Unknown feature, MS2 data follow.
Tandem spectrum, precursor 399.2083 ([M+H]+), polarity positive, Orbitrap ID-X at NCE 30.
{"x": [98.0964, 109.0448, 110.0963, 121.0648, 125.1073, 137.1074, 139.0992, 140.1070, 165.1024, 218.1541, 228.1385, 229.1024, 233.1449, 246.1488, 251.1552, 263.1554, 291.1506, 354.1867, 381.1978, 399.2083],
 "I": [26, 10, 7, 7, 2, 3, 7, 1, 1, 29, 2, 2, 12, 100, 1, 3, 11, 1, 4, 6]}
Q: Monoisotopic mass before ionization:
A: 398.2006
Q: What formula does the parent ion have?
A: C23H28FN2O3+
Q: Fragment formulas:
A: 291.1506 C16H20FN2O2+, 246.1488 C15H20NO2+, 233.1449 C14H18FN2+, 218.1541 C14H20NO+, 98.0964 C6H12N+
Q: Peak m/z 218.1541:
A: C14H20NO+
Q: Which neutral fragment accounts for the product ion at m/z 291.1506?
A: C7H8O
Q: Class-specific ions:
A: 109.0448 = fluorobenzyl
Q: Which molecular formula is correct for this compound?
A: C23H27FN2O3
Q: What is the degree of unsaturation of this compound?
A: 11
Q: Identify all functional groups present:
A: amide; benzene ring; piperidine; aryl fluoride
Q: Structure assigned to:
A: N-[(3-FLUOROPHENYL)METHYL]-3-METHYL-1-[2-(3-METHYLPHENOXY)ACETYL]PIPERIDINE-3-CARBOXAMIDE
Q: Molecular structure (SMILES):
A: Cc1cccc(OCC(=O)N2CCCC(C)(C(=O)NCc3cccc(F)c3)C2)c1
